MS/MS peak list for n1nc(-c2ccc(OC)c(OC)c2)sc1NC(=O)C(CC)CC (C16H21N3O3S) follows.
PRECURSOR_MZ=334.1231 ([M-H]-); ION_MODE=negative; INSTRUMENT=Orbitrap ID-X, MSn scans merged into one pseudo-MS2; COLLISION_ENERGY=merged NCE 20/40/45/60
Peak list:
40.0066 118
41.0144 53
57.9755 44
68.0016 228
91.0189 55
95.0252 72
105.0221 61
118.0299 85
119.0139 41
133.0170 144
139.0876 999
146.0247 40
148.0403 122
232.9898 100
248.0133 131
276.0810 126
304.0760 201
318.0918 34
319.0995 108
334.1231 532
